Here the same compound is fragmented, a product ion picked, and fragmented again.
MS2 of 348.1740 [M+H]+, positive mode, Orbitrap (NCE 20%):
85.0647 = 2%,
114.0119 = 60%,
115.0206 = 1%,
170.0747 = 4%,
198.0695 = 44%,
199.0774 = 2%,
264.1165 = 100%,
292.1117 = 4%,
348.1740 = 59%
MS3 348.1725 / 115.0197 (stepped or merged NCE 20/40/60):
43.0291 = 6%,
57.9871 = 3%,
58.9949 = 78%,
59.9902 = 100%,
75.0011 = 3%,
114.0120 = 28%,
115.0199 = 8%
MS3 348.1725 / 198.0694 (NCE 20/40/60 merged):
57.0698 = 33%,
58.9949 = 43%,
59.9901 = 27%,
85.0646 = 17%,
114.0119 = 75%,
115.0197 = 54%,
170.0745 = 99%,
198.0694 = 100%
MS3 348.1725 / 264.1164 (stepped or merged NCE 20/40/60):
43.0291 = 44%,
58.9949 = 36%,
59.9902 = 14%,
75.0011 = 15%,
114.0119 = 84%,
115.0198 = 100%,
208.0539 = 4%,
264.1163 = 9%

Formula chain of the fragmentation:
C18H26N3O2S+, minus C15H21O2 gives C3H5N3S+
C18H26N3O2S+, minus C10H14O gives C8H12N3OS+
C18H26N3O2S+, minus C5H8O gives C13H18N3OS+
- Which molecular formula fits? C18H25N3O2S
- Structure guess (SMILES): CCCCC(=O)Nc1nnc(COc2ccc(C(C)(C)C)cc2)s1
- Compound: N-{5-[(4-tert-butylphenoxy)methyl]-1,3,4-thiadiazol-2-yl}pentanamide
